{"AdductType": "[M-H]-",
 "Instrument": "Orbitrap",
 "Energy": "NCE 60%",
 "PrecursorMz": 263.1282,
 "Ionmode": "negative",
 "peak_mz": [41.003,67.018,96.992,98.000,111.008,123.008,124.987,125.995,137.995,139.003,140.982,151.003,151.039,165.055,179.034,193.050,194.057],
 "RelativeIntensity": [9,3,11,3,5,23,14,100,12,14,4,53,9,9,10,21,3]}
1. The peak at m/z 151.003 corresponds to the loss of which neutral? C8H16
2. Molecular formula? C15H20O4
3. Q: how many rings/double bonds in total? 6
4. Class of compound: Vinylogous acids
5. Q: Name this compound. hulupinic acid
6. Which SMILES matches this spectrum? CC(C)=CCC1(CC=C(C)C)C(=O)C(O)=C(O)C1=O
7. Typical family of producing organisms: Cannabaceae
